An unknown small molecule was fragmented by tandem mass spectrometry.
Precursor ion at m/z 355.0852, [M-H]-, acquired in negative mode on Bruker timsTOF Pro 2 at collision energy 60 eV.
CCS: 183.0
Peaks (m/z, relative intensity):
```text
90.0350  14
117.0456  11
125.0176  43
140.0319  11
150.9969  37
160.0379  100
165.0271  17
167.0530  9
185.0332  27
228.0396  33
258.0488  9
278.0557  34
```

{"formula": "C15H15F3N4OS", "smiles": "Cc1ncc(C(F)(F)F)cc1C(=O)Nc1nc2c(s1)CC(N)CC2", "name": "N-[(6S)-6-amino-4,5,6,7-tetrahydro-1,3-benzothiazol-2-yl]-2-methyl-5-(trifluoromethyl)pyridine-3-carboxamide"}
